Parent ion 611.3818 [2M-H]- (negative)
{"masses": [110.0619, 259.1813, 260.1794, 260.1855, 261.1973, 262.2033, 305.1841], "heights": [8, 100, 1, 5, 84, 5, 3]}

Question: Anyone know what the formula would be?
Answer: C17H26N2O3
Question: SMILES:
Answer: O=C(O)C1(C(=O)NCC2CCCN(CC3CC3)C2)CC=CC1
Question: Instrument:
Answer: Bruker timsTOF Pro 2
Question: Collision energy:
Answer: 60 eV
Question: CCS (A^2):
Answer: 246.6
